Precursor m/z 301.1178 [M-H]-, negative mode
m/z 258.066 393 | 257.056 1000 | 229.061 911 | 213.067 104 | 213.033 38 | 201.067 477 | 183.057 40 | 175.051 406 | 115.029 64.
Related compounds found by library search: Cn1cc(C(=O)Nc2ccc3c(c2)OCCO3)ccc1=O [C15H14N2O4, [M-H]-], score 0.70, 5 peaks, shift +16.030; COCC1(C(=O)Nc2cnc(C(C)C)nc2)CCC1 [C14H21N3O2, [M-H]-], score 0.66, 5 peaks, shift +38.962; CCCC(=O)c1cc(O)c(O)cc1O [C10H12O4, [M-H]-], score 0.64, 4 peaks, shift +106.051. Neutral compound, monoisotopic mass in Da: 302.1267. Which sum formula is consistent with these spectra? C16H18N2O4. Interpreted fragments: 258.066 C13H10N2O4-; 257.056 C13H9N2O4-; 229.061 C12H9N2O3-; 213.067 C12H9N2O2-. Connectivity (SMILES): CCOc1ccc(OC)cc1NC(=O)c1ccc(=O)n(C)c1. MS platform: Bruker timsTOF Pro 2. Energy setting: 40 eV. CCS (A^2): 184.7.
